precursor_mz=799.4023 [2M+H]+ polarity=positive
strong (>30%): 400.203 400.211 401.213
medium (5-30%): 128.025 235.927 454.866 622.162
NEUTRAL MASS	399.1983
FORMULA	C20H23F2N7
SMILES	CN(Cc1ccc(F)c(F)c1)c1nnc(C2CCN(c3ncccn3)CC2)n1C
INSTRUMENT	Bruker timsTOF Pro 2
COLLISION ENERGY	20 eV
CCS	263.3
